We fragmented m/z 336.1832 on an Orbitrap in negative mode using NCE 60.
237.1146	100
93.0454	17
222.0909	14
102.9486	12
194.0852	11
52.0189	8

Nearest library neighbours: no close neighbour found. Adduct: [M-H]-. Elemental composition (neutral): C19H23N5O. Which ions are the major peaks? 237.1146 C14H13N4-; 222.0909 C13H10N4-; 52.0189 C3H2N-. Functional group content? amide, benzene ring, pyrimidine. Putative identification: N-BUTYL-2-{5,7-DIMETHYL-2-PHENYL-[1,2,4]TRIAZOLO[1,5-A]PYRIMIDIN-6-YL}ACETAMIDE. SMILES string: CCCCNC(=O)Cc1c(C)nc2nc(-c3ccccc3)nn2c1C.
